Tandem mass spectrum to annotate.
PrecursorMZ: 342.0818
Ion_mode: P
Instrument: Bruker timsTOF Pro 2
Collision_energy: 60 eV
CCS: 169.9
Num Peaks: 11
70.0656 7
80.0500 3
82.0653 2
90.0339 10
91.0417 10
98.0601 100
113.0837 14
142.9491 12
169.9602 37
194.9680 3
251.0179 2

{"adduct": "[M+H]+", "formula": "C14H20BrN3O2", "smiles": "CNC(=O)C1(COC)CCCN1Cc1ccc(Br)cn1"}
